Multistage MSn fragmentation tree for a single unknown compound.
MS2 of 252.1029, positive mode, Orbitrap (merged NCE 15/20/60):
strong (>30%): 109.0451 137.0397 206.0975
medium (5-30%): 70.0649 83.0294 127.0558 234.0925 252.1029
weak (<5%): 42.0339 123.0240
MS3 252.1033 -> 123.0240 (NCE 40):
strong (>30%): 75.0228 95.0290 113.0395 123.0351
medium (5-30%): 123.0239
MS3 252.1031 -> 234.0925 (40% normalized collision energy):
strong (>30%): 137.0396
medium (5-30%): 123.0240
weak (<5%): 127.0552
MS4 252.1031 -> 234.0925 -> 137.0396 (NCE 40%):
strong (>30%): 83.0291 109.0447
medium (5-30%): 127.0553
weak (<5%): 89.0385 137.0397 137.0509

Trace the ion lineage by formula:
C13H15FNO3+ -(C6H11NO2)-> C7H4FO+
C13H15FNO3+ -(H2O)-> C13H13FNO2+ -(C5H7NO)-> C8H6FO+
Adduct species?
[M+H]+
Which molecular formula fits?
C13H14FNO3
Translate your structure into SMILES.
Cc1cc(F)cc(C(=O)NC2(C(=O)O)CCC2)c1
